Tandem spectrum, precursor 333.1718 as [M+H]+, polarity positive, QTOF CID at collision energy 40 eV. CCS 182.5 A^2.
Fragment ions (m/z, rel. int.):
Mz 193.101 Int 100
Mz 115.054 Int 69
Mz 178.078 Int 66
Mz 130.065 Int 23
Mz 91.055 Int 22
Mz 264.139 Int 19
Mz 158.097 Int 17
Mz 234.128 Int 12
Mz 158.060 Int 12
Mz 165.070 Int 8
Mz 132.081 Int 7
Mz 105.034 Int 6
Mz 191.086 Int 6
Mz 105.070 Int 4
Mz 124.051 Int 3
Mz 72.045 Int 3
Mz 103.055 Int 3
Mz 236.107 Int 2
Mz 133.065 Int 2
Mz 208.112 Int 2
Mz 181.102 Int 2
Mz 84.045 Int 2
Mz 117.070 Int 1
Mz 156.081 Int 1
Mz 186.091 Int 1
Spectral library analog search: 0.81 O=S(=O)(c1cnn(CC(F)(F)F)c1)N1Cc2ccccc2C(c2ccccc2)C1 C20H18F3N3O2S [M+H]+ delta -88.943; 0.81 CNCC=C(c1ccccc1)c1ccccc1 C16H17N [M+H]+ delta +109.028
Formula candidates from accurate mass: C12H22ClFN8 (+1.6 ppm), C20H20N4O (+2.4 ppm), C10H18F2N10O (+3.6 ppm), C9H26ClFN8S (-8.6 ppm); 42 CHNOPSFCl formulas within 10 ppm
Top-ranked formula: C20H20N4O
Main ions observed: 193.101 C15H13+; 178.078 C14H10+; 115.054 C9H7+
Assign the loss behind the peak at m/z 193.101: C5H8N4O
Annotated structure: O=C(CCn1ccnn1)N1CCc2ccccc2C1c1ccccc1
